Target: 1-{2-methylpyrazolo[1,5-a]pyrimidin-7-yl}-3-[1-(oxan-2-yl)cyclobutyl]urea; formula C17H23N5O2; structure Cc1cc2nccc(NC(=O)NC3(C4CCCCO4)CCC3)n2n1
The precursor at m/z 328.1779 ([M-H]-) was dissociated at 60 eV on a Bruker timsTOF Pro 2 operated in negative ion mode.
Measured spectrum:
**High** 147.0677 [C7H7N4-] 96.0572
**Mid** 106.0417 104.0384 [C6H4N2-]
**Low** 120.0557 [C6H6N3-] 92.0257
CCS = 182.9
